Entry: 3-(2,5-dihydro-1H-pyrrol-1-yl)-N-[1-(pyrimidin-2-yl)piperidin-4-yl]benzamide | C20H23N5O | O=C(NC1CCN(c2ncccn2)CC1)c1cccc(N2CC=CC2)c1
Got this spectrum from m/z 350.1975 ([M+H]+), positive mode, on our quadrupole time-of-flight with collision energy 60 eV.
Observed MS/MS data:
strong (>30%): 115.0546 [C9H7+] 143.0732 [C10H9N+] 144.0810 [C10H10N+]
medium (5-30%): 91.0547 108.0561 [C5H6N3+] 117.0704 142.0655 [C10H8N+]
